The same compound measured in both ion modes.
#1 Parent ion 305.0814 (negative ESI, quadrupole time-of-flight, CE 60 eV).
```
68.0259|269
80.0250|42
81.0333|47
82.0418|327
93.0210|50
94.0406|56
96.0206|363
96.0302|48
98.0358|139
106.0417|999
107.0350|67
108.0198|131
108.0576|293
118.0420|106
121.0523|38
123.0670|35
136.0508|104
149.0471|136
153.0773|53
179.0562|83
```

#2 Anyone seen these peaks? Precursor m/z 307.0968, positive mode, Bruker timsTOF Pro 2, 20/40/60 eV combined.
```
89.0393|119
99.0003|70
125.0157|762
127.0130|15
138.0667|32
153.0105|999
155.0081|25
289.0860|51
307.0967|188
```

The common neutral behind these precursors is 306.0887 from 305.0814 as [M-H]-; 306.0895 from 307.0968 as [M+H]+.
Question: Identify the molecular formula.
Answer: C14H15ClN4O2
Question: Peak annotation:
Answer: from the [M-H]- precursor, 108.0576 C5H6N3-; 106.0417 C5H4N3-; 96.0206 C3H2N3O-; 82.0418 C3H4N3-; 68.0259 C2H2N3-
Question: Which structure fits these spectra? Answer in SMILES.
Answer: Cc1ccc(Cl)cc1C(=O)NC1CCOC1c1ncn[nH]1
